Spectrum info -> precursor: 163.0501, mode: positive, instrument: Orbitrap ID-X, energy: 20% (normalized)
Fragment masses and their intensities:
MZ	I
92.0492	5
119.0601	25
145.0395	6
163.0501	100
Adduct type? [M+H]+. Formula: C8H6N2O2. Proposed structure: c1ccc(C(=O)O)c2cn[nH]c12. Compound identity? 1H-Indazole-4-carboxylic Acid.
